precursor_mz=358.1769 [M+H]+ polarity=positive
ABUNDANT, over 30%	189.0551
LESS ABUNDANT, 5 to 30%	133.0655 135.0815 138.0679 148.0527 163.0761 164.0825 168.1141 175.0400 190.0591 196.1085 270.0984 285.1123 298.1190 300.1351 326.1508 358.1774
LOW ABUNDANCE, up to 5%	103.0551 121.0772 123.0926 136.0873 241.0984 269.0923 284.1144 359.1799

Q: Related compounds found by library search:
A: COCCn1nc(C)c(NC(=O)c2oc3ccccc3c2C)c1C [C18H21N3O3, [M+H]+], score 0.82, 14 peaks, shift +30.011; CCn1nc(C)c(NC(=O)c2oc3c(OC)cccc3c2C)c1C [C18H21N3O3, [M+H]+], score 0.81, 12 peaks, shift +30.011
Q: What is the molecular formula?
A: C19H23N3O4
Q: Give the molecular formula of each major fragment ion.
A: 326.1508 C18H20N3O3+; 300.1351 C16H18N3O3+; 189.0551 C11H9O3+; 175.0400 C10H7O3+; 168.1141 C8H14N3O+; 164.0825 C8H10N3O+; 163.0761 C10H11O2+; 148.0527 C7H6N3O+
Q: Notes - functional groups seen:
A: amide; methoxy; benzene ring; furan; pyrazole
Q: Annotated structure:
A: COCCn1nc(C)c(NC(=O)c2oc3c(OC)cccc3c2C)c1C
Q: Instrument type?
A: Bruker timsTOF Pro 2
Q: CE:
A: 40 eV
Q: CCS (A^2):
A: 195.5
